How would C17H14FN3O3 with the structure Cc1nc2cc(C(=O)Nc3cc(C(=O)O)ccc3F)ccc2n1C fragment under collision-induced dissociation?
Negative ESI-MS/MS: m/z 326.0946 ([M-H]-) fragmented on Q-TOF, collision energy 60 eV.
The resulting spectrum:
<moz>90.0325 90.0343 110.0410 118.0328 129.0448 129.0498 130.0532 247.0737</moz>
<i>4 6 50 8 36 18 100 30</i>
<ion>"" "C6H4N-" "C6H5FN-" "" "C8H5N2-" "" "" ""</ion>
Collision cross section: 170.1
